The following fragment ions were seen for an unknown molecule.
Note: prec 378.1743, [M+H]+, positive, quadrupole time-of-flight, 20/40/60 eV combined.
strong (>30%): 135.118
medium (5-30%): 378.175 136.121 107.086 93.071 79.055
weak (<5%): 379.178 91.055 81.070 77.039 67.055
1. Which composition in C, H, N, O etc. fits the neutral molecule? C20H27NO4S
2. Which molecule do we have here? N-(adamantan-1-yl)-2-(4-methanesulfonylphenoxy)propanamide
3. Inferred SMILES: CC(Oc1ccc(S(C)(=O)=O)cc1)C(=O)NC12CC3CC(CC(C3)C1)C2
